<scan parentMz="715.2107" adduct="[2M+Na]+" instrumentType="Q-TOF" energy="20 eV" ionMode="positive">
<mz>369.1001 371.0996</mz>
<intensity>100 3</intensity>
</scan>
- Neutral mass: 346.1100
- Best-fit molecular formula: C16H18N4O3S
